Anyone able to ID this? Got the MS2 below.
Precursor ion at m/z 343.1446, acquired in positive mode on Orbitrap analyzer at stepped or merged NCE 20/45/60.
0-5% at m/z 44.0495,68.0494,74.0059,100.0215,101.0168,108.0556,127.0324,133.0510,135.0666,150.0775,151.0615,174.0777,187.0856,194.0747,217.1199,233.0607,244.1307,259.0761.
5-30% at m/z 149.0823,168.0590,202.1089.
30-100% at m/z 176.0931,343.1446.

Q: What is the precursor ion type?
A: [M+H]+
Q: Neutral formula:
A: C15H18N8S
Q: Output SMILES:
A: Cn1cnc2c(N3CCN(c4nc(C5CC5)ns4)CC3)ncnc21
